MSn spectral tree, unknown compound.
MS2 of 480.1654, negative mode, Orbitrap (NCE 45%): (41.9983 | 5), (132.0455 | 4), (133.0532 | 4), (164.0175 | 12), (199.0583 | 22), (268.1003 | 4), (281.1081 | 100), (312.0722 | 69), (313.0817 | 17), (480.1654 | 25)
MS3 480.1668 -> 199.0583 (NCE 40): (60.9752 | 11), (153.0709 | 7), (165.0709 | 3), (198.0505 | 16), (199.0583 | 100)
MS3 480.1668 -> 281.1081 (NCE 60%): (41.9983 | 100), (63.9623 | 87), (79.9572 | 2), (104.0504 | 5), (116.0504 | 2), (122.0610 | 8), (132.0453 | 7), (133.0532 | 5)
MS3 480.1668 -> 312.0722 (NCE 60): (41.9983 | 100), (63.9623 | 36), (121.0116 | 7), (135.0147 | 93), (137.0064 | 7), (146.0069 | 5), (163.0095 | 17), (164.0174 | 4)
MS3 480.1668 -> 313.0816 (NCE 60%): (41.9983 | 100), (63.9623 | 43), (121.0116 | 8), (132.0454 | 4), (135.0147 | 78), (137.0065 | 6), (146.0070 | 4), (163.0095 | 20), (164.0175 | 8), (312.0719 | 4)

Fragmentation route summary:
C27H30NO3S2- -(C14H19NO3S)-> C13H11S-
C27H30NO3S2- -(C13H11S)-> C14H19NO3S-
C27H30NO3S2- -(C13H12)-> C14H18NO3S2-
C27H30NO3S2- -(C13H11)-> C14H19NO3S2-
What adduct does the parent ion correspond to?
[M-H]-
Which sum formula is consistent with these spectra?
C27H31NO3S2
Structure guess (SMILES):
CCCCCCS(=O)(=O)NC(=O)c1ccc(CSCc2ccc(-c3ccccc3)cc2)cc1
